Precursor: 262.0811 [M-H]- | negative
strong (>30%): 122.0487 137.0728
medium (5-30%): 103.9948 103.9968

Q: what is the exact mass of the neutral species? 263.0882
Elemental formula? C10H12F3N3O2
Note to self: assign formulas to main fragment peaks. 122.0487 C6H6N2O-, 103.9948 C3F2NO-
Structure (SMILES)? COc1ncc(C)cc1NC(=O)NCC(F)(F)F
MS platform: Bruker timsTOF Pro 2
Collision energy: 20 eV
Collision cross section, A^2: 157.4
